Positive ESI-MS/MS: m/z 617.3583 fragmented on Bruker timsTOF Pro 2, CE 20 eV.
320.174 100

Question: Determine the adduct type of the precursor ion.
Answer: [2M+Na]+
Question: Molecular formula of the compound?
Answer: C18H23N3O
